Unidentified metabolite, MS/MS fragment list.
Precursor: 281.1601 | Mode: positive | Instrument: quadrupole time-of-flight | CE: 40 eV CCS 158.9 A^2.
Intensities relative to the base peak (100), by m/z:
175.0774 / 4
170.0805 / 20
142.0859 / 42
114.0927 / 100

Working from [M+H]+: M = 281.1601 - 1.0073 = 280.1528 Da.
Mass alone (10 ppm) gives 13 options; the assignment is C13H20N4O3, error -2.6 ppm, RDBE 6.
My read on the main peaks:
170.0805 C8H12NO3+, loss of C5H9N3
142.0859 C7H12NO2+, loss of C6H9N3O
114.0927 C6H12NO+, loss of C7H9N3O2
Solution: 2-(3-hydroxy-2-oxoazepan-1-yl)-N-methyl-N-(1-methyl-1H-pyrazol-3-yl)acetamide (C13H20N4O3), SMILES N1(CC(=O)N(C)c2ccn(C)n2)CCCCC(O)C1=O.
